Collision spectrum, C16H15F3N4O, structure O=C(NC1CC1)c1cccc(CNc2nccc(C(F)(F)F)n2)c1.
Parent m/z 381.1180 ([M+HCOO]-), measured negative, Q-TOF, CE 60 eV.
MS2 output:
strong (>30%): 162.0286 [C5H3F3N3-]
medium (5-30%): 92.0252 [C4H2N3-]
CCS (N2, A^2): 186.9
